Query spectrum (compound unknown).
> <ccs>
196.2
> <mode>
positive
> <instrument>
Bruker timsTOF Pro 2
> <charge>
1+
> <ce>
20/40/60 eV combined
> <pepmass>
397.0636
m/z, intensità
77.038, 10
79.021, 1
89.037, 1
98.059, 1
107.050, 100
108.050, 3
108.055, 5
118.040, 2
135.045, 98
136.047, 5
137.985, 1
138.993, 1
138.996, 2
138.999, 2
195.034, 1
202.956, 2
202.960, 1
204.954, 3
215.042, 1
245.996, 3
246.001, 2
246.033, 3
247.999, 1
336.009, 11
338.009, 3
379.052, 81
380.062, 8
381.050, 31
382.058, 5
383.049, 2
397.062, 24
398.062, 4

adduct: [M+H]+
formula: C17H17ClN2O5S
smiles: Clc1ccc(S(=O)(=O)N(C)C)cc1C(=O)NCc1ccc(C(=O)O)cc1
name: 4-({[2-chloro-5-(dimethylsulfamoyl)phenyl]formamido}methyl)benzoic acid
